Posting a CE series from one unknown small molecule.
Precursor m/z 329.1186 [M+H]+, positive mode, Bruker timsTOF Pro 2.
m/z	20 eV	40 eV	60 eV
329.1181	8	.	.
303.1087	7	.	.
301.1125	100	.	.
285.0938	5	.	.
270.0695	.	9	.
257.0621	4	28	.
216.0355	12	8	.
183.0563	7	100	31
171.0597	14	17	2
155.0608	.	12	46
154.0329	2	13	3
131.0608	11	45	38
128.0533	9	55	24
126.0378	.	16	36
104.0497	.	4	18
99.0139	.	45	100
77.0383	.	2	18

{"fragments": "257.0621 C11H9N6S+; 171.0597 C7H11N2OS+; 154.0329 C7H8NOS+; 128.0533 C6H10NS+; 126.0378 C6H8NS+; 104.0497 C7H6N+; 99.0139 C4H5NS+; 77.0383 C6H5+", "formula": "C15H16N6OS", "smiles": "CCCc1ncc(C(=O)NCc2ccc(-c3nnn[nH]3)cc2)s1", "name": "2-propyl-N-{[4-(1H-1,2,3,4-tetrazol-5-yl)phenyl]methyl}-1,3-thiazole-5-carboxamide"}
